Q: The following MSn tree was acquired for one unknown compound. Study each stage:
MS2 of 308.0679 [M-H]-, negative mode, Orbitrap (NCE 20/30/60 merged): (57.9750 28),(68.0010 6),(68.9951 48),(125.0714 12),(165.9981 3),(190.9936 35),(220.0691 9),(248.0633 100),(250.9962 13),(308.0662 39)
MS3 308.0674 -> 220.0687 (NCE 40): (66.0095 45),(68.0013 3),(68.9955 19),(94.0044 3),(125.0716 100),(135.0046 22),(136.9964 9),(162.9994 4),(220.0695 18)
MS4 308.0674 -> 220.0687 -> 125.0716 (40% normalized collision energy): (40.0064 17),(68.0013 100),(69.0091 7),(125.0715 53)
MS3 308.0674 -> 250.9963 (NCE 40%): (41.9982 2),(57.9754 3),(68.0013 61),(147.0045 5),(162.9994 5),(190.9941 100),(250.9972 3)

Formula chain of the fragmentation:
C11H13F3N3O2S- -(FH5O2S)-> C11H8F2N3-
FORMULA: C11H14F3N3O2S
SMILES: CC(C)(C)C(=O)NC1(C(F)(F)F)N=C2SCCN2C1=O
